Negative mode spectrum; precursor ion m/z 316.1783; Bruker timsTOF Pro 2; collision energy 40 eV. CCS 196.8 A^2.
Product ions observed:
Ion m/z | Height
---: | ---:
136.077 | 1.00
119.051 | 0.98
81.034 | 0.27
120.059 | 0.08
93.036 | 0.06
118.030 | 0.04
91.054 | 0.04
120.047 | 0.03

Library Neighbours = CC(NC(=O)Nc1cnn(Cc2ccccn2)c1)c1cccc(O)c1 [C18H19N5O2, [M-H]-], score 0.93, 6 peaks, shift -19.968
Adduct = [M-H]-
Formula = C16H23N5O2
Precursor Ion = C16H22N5O2-
Groups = phenol; tertiary amine; urea; benzene ring; pyrazole
Smiles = CC(NC(=O)Nc1ccn(CCN(C)C)n1)c1cccc(O)c1
